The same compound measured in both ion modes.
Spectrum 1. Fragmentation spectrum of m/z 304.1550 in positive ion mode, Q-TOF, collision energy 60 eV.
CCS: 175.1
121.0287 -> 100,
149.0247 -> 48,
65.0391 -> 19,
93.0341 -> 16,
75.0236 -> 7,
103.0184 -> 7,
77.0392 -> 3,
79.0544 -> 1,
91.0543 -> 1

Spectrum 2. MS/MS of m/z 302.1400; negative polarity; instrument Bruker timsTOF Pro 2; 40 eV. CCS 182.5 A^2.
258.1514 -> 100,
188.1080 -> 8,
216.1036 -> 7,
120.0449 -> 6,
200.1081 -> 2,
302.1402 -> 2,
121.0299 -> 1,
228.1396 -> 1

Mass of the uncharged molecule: 303.1477 from 304.1550 as [M+H]+, 303.1473 from 302.1400 as [M-H]-.
1. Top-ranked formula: C17H21NO4
2. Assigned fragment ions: from the [M+H]+ precursor, 149.0247 C8H5O3+, 121.0287 C7H5O2+, 93.0341 C6H5O+, 75.0236 C6H3+, 65.0391 C5H5+
3. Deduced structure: O=C(O)c1cccc(C(=O)N2CCC(C3CCCO3)CC2)c1
